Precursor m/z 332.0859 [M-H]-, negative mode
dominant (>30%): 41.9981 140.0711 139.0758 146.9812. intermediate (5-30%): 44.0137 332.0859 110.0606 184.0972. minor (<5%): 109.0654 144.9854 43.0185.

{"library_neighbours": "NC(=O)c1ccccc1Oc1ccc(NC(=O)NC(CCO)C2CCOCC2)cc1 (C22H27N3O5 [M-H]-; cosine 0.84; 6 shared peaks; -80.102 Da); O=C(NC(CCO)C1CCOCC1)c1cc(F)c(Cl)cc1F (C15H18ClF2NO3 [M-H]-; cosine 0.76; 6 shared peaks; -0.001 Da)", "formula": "C15H18ClF2NO3", "fragments": "140.0711 C7H10NO2-; 139.0758 C8H11O2-; 41.9981 CNO-", "smiles": "O=C(NC(CCO)C1CCOCC1)c1cc(F)c(F)cc1Cl", "instrument": "Orbitrap ID-X", "collision_energy": "NCE 30"}
